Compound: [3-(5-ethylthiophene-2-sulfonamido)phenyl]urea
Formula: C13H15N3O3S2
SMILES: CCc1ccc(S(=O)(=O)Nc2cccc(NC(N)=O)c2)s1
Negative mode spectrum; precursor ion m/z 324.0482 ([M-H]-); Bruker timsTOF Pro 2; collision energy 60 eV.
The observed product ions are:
mz: [77.966, 91.030, 96.004, 106.054, 107.061, 110.007, 111.027, 190.000]
i: [41, 2, 3, 9, 2, 3, 100, 32]
CCS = 172.8
